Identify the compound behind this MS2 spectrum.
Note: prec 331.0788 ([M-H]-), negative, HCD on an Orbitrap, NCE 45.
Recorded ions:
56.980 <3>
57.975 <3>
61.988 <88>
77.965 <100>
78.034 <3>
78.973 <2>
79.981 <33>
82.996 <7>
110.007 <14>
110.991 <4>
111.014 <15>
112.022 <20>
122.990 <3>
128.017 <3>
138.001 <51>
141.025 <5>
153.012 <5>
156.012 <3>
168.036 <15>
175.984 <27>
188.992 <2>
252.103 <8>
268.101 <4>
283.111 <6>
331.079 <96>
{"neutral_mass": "332.0864", "precursor_ion": "C13H19N2O4S2-", "fragments": "175.984 C5H6NO2S2-; 79.981 H2NO2S-; 77.965 NO2S-", "formula": "C13H20N2O4S2", "rdbe": "5", "groups": "amide; sulfonamide; thiophene", "smiles": "Cc1cc(S(N)(=O)=O)sc1C(=O)N(C)CC1CCCOC1"}
